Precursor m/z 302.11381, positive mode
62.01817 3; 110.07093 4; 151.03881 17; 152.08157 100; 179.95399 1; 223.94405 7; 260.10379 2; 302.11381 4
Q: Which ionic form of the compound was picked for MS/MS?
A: [M+H]+
Q: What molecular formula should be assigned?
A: C15H15N3O4
Q: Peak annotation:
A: 151.03881 C8H7O3+
Q: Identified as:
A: 2-{[3-(acetylamino)-2-pyridinyl]oxy}-5-methoxybenzamide
Q: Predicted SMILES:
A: COc1ccc(Oc2ncccc2NC(C)=O)c(C(N)=O)c1
Q: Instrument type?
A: Orbitrap ID-X
Q: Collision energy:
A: 20% (normalized)
